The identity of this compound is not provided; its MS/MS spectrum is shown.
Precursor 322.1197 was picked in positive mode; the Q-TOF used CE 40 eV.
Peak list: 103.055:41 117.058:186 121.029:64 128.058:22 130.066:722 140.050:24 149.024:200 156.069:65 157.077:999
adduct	[M+H]+
precursor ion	C18H16N3O3+
fragments	157.077 C10H9N2+, 156.069 C10H8N2+, 149.024 C8H5O3+, 121.029 C7H5O2+, 117.058 C8H7N+
formula	C18H15N3O3
rdbe	13
smiles	O=C(O)c1ccc(C(=O)NCc2ccccc2-n2cccn2)cc1
name	4-({[2-(1H-pyrazol-1-yl)phenyl]methyl}carbamoyl)benzoic acid
